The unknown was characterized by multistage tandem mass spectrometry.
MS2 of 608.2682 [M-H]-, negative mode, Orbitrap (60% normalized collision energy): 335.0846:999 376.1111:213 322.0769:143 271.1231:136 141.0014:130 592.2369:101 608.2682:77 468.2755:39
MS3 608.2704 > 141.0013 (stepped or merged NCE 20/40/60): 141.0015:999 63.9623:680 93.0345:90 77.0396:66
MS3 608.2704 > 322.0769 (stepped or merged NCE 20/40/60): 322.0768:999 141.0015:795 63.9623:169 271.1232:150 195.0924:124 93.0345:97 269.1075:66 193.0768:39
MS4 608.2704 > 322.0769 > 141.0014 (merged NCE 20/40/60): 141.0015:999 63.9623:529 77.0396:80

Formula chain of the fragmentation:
C35H38N5O3S- -(C29H33N5O)-> C6H5O2S-
Which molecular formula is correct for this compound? C35H39N5O3S. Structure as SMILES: CCn1c(CCCc2ccc(-c3ccc(NS(=O)(=O)c4ccccc4)cn3)cc2)nn(Cc2ccc(C(C)(C)C)cc2)c1=O.
